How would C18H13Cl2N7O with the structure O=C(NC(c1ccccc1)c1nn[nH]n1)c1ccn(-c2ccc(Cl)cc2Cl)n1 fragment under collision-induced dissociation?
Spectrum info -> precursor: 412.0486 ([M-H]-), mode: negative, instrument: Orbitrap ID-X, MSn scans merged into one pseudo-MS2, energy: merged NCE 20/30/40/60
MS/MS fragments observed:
- big peaks [>30%]: 139.0302 [C9H3N2-]	175.0067 [C9H4ClN2-]	210.9835 [C9H5Cl2N2-]	412.0484 [C18H12Cl2N7O-]
- mid-size peaks [5-30%]: 41.9983 [CNO-]	42.0094	112.0194 [C8H2N-]	159.9725	253.9891 [C10H6Cl2N3O-]
- small peaks [<5%]: 50.0034 [C3N-]	64.0066 [C3N2-]	64.0192	65.0144 [C3HN2-]	101.0397	123.9960
